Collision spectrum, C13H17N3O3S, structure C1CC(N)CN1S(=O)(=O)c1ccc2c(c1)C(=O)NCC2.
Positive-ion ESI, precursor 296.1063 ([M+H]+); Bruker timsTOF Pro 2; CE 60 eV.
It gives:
│ Mass │ Abund │
│ 77.039 │ 3 │
│ 85.078 │ 2 │
│ 91.055 │ 90 │
│ 109.045 │ 2 │
│ 117.058 │ 45 │
│ 118.066 │ 100 │
│ 131.035 │ 2 │
│ 146.057 │ 3 │
│ 146.060 │ 12 │
│ 147.070 │ 12 │
│ 154.042 │ 3 │
│ 154.063 │ 2 │
